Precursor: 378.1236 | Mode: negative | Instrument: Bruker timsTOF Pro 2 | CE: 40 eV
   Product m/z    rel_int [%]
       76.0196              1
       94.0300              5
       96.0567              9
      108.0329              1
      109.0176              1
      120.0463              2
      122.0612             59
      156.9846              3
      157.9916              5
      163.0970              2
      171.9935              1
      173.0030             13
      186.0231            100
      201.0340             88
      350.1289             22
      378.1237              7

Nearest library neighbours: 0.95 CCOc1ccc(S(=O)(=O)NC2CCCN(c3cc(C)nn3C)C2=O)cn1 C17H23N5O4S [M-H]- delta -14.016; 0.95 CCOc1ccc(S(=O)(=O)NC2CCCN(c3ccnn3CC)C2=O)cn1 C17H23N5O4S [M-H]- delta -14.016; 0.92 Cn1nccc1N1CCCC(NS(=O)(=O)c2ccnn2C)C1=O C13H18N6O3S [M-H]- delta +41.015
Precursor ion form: [M-H]-
Candidate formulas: C16H21N5O4S (-1.4 ppm), C13H27F2NO5S2 (+2.7 ppm), C11H25NO13 (-4.5 ppm); 114 CHNOPSFCl formulas within 10 ppm
Molecular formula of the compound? C16H21N5O4S
Exercise: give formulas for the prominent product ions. 201.0340 C7H9N2O3S-; 186.0231 C7H8NO3S-; 122.0612 C7H8NO-
Functional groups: lactam, sulfonamide, pyridine, pyrazole
What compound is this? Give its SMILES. CCOc1ccc(S(=O)(=O)NC2CCCN(c3ccnn3C)C2=O)cn1
Annotated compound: 6-ethoxy-N-[1-(1-methyl-1H-pyrazol-5-yl)-2-oxopiperidin-3-yl]pyridine-3-sulfonamide
